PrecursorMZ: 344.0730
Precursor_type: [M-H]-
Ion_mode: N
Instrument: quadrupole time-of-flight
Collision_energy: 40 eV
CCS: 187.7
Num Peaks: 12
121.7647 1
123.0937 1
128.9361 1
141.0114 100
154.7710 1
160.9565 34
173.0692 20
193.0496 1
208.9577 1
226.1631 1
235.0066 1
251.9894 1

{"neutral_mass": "345.0802", "precursor_ion": "C15H19ClNO4S-", "fragments": "141.0114 C7H6ClO-", "formula": "C15H20ClNO4S", "smiles": "Cc1cc(Cl)ccc1OC(C)C(=O)NC1CCS(=O)(=O)CC1"}
